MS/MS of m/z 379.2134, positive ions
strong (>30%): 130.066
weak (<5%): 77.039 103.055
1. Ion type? [M+H]+
2. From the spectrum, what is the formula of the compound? C22H26N4O2
3. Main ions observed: 130.066 C9H8N+
4. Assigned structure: CCNC(=O)c1cccc(NC(=O)CN(CC)Cc2ccc3[nH]ccc3c2)c1
5. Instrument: Bruker timsTOF Pro 2
6. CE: stepped 20/40/60 eV
7. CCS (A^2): 192.0
